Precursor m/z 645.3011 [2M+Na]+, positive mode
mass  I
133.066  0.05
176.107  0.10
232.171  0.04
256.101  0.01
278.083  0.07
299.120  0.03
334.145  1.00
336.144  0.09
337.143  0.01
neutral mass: 311.1555
formula: C16H25NO3S
groups: amide, sulfone, benzene ring
smiles: Cc1cccc(C(=O)N(CCS(C)(=O)=O)C(C)(C)C)c1C
instrument: Bruker timsTOF Pro 2
collision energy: 40 eV
ccs: 247.0
